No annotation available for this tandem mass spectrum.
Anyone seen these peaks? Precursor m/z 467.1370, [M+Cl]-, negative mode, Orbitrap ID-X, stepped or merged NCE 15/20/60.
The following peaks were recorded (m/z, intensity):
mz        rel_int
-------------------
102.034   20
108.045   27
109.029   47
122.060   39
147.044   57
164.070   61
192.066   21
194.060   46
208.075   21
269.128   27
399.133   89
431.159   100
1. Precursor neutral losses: ClH (hydrogen chloride) to 431.159
2. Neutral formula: C25H24N2O5
3. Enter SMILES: COc1cccc(NC(=O)C(Cc2ccccc2)NC(=O)C2COc3ccccc3O2)c1
4. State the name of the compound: EiM08-08788
